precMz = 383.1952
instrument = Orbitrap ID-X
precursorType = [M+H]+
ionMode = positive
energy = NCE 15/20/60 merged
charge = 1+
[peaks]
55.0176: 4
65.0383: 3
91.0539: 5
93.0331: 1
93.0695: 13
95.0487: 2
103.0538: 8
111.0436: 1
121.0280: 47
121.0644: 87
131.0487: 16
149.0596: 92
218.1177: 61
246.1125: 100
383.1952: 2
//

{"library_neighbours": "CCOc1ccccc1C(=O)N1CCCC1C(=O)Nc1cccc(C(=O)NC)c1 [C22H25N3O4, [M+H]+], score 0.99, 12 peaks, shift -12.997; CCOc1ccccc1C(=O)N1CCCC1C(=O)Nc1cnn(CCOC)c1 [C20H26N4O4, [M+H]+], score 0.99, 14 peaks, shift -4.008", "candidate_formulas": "C13H25F3N8S (+1.1 ppm), C12H27ClF4N6O (+2.2 ppm), C11H27F4N6O2P (+2.6 ppm), C20H25F3N2O2 (+2.9 ppm), C22H26N2O4 (-3.5 ppm); 37 CHNOPSFCl formulas within 5 ppm", "formula": "C22H26N2O4", "groups": "amide, phenol, benzene ring, pyrrolidine", "smiles": "CCOc1ccccc1C(=O)N1CCCC1C(=O)NCCc1ccc(O)cc1"}
